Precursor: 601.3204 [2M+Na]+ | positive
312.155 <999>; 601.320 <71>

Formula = C13H19N7O
Fragments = 312.155 C13H19N7NaO+
Instrument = Bruker timsTOF Pro 2
Collision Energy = 20 eV
Ccs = 284.2
